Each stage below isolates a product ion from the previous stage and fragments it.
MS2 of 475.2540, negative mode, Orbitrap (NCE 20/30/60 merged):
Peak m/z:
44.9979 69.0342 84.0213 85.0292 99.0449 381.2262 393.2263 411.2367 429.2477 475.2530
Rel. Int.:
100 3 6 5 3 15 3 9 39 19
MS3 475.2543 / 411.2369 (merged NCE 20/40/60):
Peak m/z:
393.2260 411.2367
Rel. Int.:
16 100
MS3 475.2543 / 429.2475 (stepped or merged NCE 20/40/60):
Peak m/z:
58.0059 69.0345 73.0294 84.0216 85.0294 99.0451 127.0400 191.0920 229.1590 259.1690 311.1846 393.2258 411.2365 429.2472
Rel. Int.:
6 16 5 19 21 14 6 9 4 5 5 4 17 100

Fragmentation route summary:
C23H39O10-, minus CH4O3 gives C22H35O7-
C23H39O10-, minus CH2O2 gives C22H37O8-
Adduct: [M+HCOO]-
Formula: C22H38O8
Smiles: COC1OC(OC)C(O)(CCC2(C)C(C)CCC3(C)C2CC(O)C(O)C32CO2)C1O
